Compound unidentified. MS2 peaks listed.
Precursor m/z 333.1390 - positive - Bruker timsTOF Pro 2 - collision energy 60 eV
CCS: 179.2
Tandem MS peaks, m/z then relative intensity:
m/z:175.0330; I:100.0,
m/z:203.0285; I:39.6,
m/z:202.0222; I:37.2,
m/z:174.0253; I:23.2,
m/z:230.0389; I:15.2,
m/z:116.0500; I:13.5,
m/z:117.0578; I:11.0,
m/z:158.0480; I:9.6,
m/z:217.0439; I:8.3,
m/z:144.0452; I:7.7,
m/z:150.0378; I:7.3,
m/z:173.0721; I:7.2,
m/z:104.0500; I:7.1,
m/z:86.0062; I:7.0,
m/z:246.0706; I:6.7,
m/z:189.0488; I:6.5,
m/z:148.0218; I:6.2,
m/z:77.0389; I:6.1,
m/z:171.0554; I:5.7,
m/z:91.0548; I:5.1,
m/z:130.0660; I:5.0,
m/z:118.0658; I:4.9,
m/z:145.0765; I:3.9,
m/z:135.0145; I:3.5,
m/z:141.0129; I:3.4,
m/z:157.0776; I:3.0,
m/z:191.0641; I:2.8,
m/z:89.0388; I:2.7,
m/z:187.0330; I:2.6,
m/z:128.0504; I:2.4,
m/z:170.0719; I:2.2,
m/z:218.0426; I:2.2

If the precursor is [M+H]+, then M = 333.1390 - 1.0073 = 332.1317 Da.
64 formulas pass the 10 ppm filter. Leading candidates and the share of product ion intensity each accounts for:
C16H20N4O2S +3.1 ppm, 89%
C15H22ClFN2O3 +4.3 ppm, 66%
C14H22FN2O4P +4.8 ppm, 73%
C18H18F2N2O2 -5.8 ppm, 65%
C13H18F2N4O4 +6.4 ppm, 63%
Looks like C16H20N4O2S is the answer: fragments fit, +3.1 ppm, RDBE 9.
Breaking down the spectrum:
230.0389 C11H8N3OS+, loss of C5H13NO
217.0439 C11H9N2OS+, loss of C5H12N2O
203.0285 C10H7N2OS+, loss of C6H14N2O
202.0222 C10H6N2OS+, loss of C6H15N2O
175.0330 C9H7N2S+, loss of C7H14N2O2
174.0253 C9H6N2S+, loss of C7H15N2O2
173.0721 C10H9N2O+, loss of C6H12N2OS
Proposed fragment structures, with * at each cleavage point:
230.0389 *NC(=O)c1cnc(SC)n1-c1ccccc1
217.0439 *C(=O)c1cnc(SC)n1-c1ccccc1
203.0285 *Sc1ncc(C(*)=O)n1-c1ccccc1
202.0222 *Sc1ncc(C(*)=O)n1-c1ccccc1
It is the C16H20N4O2S compound drawn as c1nc(SC)n(-c2ccccc2)c1C(=O)NCC(C)(C)C(N)=O.
